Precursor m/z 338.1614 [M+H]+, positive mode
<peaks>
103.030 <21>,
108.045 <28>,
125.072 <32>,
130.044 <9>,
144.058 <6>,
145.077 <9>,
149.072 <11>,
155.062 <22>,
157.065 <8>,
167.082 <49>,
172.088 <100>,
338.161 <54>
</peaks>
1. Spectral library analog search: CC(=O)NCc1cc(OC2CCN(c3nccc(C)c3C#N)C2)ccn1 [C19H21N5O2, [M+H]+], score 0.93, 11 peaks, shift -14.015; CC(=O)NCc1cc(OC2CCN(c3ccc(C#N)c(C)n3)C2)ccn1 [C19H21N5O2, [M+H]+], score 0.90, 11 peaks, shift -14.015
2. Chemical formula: C18H19N5O2
3. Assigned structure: CC(=O)NCc1cc(OC2CCN(c3ncccc3C#N)C2)ccn1
4. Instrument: Bruker timsTOF Pro 2
5. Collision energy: stepped 20/40/60 eV
6. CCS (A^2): 178.8
